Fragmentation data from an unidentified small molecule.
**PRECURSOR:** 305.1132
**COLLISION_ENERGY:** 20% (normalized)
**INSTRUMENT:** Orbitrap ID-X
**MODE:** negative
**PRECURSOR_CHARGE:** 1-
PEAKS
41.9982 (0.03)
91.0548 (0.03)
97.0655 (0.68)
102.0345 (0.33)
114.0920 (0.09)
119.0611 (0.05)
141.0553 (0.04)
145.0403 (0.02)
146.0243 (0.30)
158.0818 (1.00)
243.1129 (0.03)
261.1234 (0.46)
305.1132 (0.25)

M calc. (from [M-H]-): 305.1132 + 1.0073 = 306.1205 Da
Considering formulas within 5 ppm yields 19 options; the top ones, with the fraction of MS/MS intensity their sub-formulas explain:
C9H19N6O4P -0.2 ppm, 74%
C10H19ClN6O3 -0.8 ppm, 78%
C13H20F2N2O2S -2.9 ppm, 89%
C15H18N2O5 -3.6 ppm, 100%
m/z 243.1129 -> C14H15N2O2- (from C15H18N2O5); no match within C13H20F2N2O2S.
best_formula=C15H18N2O5 ppm_error=-3.6 rdbe=8
With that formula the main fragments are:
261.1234 C14H17N2O3-, loss of carbon dioxide (CO2)
158.0818 C7H12NO3-, loss of C8H5NO2
146.0243 C8H4NO2-, loss of C7H13NO3
119.0611 C7H7N2-, loss of C8H10O5
114.0920 C6H12NO-, loss of C9H5NO4
102.0345 C7H4N-, loss of C8H13NO5
97.0655 C6H9O-, loss of C9H8N2O4
Annotated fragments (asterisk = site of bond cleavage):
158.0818 *NC(=O)CCCCCC(=O)O
146.0243 *N=Cc1ccccc1C(=O)O
119.0611 *NN=Cc1ccccc1*
114.0920 *CCCCCC(=O)N*
Everything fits IDE1, C15H18N2O5, SMILES O=C(O)CCCCCC(=O)NN=Cc1ccccc1C(=O)O.
